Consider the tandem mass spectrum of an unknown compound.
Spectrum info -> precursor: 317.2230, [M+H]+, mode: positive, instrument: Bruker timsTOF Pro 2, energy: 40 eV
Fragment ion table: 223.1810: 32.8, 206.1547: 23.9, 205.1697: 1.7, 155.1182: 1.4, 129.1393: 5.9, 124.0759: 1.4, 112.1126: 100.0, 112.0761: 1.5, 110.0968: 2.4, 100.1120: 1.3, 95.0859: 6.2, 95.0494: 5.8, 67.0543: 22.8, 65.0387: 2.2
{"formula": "C19H28N2O2", "groups": "amide", "smiles": "O=C(NCC1CCCCN(C(=O)C2CC=CC2)C1)C1CC=CC1"}
